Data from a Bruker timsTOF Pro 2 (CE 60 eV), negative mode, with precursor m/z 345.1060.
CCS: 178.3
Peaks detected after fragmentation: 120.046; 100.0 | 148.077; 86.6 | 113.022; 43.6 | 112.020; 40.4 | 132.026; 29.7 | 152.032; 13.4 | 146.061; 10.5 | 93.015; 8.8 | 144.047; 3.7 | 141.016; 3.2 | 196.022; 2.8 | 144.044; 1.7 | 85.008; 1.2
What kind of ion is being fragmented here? [M-H]-
From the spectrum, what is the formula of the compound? C18H16F2N2O3
Inferred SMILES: Fc1cc(C(=O)NCC(=O)N2CCCc3cccc(O)c32)ccc1F
